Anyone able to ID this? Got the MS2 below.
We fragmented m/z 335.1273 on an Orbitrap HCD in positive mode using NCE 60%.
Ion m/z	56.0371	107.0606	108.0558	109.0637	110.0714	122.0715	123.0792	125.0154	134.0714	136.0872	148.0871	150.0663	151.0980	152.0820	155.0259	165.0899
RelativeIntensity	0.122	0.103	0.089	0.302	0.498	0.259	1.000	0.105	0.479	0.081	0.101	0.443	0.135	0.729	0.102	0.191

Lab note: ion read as [M+H]+, so M = 335.1273 - 1.0073 = 334.1200 Da.
With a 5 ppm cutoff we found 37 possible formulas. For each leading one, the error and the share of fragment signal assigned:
C16H19ClN4O2 +1.1 ppm, 100%
C15H19N4O3P +1.6 ppm, 100%
C12H20FN4O4P -1.8 ppm, 100%
C13H20ClFN4O3 -2.3 ppm, 100%
C14H18N6O2S -3.5 ppm, 98%
The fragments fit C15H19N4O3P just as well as C16H19ClN4O2, but the true formula is C16H19ClN4O2 (+1.1 ppm, RDBE 9).
Proposed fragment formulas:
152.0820 C7H10N3O+, loss of C9H10ClNO
150.0663 C7H8N3O+, loss of C9H12ClNO
134.0714 C7H8N3+, loss of C9H12ClNO2
123.0792 C6H9N3+, loss of C10H11ClNO2
122.0715 C6H8N3+, loss of C10H12ClNO2
110.0714 C5H8N3+, loss of C11H12ClNO2
109.0637 C5H7N3+, loss of C11H13ClNO2
Cleaved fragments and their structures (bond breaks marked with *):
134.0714 *c1cn[nH]c1C1CCNC1
The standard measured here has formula C16H19ClN4O2 and structure Cc1cc(Cl)ccc1OCC(=O)Nc1cn[nH]c1C1CCNC1.
